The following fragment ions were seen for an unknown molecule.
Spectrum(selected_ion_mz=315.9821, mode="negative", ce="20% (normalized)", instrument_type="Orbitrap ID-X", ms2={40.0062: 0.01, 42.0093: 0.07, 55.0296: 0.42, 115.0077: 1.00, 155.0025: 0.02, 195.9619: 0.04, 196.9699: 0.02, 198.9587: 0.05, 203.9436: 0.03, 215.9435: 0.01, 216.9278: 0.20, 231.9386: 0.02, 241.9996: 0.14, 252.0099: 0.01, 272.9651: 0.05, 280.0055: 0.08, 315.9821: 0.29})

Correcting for [M-H]-, the parent compound comes out at 315.9821 + 1.0073 = 316.9894 Da.
The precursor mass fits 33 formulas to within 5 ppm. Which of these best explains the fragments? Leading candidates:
C7H7Cl2F2N5O3 -0.1 ppm, 91%
C8H11Cl2FN3O3P -1.7 ppm, 93%
C9H9ClN5O2PS -2.9 ppm, 100%
C10H9Cl2N5OS -3.5 ppm, 99%
Parsimony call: C10H9Cl2N5OS (-3.5 ppm, RDBE 8) beats C9H9ClN5O2PS, which covers the fragments equally but needs more heteroatom kinds.
Can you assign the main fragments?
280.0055 C10H7ClN5OS-, loss of hydrogen chloride (ClH)
216.9278 C8H3Cl2OS-, loss of C2H5N5
115.0077 C2H3N4S-, loss of C8H5Cl2NO
The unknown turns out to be N-(2,4-dichlorophenyl)-2-[(1-methyl-1H-tetrazol-5-yl)sulfanyl]acetamide; its formula is C10H9Cl2N5OS and its SMILES is Cn1nnnc1SCC(=O)Nc1ccc(Cl)cc1Cl.
